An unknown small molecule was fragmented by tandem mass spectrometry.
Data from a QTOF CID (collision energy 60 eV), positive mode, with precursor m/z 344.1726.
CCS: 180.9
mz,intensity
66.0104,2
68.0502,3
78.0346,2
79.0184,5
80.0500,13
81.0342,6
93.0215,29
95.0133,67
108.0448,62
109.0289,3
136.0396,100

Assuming [M+H]+, subtracting the adduct gives 344.1726 - 1.0073 = 343.1653 Da for the neutral.
42 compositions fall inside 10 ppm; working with C17H21N5O3 (+2.6 ppm; RDBE 10).
Reading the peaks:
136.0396 C7H6NO2+, loss of C10H16N4O
108.0448 C6H6NO+, loss of C11H16N4O2
81.0342 C5H5O+, loss of C12H17N5O2
80.0500 C5H6N+, loss of C12H16N4O3
79.0184 C5H3O+, loss of C12H19N5O2
68.0502 C4H6N+, loss of C13H16N4O3
Assign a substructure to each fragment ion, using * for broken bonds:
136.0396 *C(=O)c1ccc(OC)nc1
108.0448 *c1ccc(OC)nc1
Compound: COc1ccc(C(=O)N2CCCC(c3n[nH]cc3NC(C)=O)C2)cn1; Formula: C17H21N5O3
